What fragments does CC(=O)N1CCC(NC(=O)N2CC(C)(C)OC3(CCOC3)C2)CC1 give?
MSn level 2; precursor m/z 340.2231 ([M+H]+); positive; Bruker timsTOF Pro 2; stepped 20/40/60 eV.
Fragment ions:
83.0505 [8]
84.0820 [22]
98.0615 [2]
101.0606 [5]
125.1079 [2]
126.0920 [3]
127.0878 [9]
154.1233 [16]
169.0982 [12]
172.1340 [60]
322.2129 [5]
340.2241 [100]
